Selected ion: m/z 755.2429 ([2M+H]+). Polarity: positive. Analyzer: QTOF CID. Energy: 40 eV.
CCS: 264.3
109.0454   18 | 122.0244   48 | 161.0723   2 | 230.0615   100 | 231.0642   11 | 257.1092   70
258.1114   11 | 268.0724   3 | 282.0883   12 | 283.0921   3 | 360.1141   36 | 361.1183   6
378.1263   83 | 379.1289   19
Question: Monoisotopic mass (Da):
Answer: 377.1176
Question: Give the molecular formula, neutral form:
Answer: C21H16FN3O3
Question: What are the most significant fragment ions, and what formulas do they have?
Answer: 360.1141 C21H15FN3O2+, 230.0615 C13H9FNO2+
Question: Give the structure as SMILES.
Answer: O=C1NCc2ccc(NC(=O)c3cccnc3OCc3ccccc3F)cc21
